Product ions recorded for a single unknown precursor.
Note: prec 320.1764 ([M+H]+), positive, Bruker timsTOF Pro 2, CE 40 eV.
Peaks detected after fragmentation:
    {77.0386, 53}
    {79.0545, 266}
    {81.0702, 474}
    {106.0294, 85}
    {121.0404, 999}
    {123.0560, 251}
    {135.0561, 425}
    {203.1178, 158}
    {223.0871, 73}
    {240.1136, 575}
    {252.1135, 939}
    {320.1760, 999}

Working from [M+H]+: M = 320.1764 - 1.0073 = 319.1691 Da.
Filtering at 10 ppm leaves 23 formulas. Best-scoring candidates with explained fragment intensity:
C12H23ClFN7 +1.2 ppm, 96%
C20H21N3O +2.1 ppm, 100%
C18H26NO2P -3.1 ppm, 90%
C10H19F2N9O +3.3 ppm, 100%
Tied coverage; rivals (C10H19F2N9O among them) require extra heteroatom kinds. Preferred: C20H21N3O, +2.1 ppm, RDBE 12.
Fragments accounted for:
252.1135 C15H14N3O+, loss of C5H8
240.1136 C14H14N3O+, loss of C6H8
135.0561 C7H7N2O+, loss of C13H15N
121.0404 C6H5N2O+, loss of C14H17N
81.0702 C6H9+, loss of C14H13N3O
These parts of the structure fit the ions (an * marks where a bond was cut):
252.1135 *CN(*)c1ccc(C(=O)N2CCc3ccccc32)cn1
81.0702 *CC1CCC(*)C1
Formula C20H21N3O - structure O=C(c1ccc(N2CC3CCC2C3)nc1)N1CCc2ccccc21.
